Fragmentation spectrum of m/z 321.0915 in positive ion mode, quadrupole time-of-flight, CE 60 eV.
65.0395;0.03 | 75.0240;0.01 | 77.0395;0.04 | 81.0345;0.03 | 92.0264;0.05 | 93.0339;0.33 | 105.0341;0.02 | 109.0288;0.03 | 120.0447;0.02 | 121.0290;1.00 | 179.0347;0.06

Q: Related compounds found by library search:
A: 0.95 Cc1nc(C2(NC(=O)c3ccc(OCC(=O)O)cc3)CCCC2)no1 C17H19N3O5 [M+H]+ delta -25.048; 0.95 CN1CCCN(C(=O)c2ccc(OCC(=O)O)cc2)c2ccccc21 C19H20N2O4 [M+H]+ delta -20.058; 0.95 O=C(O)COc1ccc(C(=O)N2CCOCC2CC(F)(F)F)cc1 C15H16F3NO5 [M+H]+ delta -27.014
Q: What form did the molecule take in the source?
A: [M+H]+
Q: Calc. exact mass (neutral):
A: 320.0831
Q: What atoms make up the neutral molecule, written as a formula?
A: C15H16N2O4S
Q: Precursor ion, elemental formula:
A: C15H17N2O4S+
Q: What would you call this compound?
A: 2-{4-[ethyl(4-methyl-1,3-thiazol-2-yl)carbamoyl]phenoxy}acetic acid
Q: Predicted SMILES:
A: CCN(C(=O)c1ccc(OCC(=O)O)cc1)c1nc(C)cs1
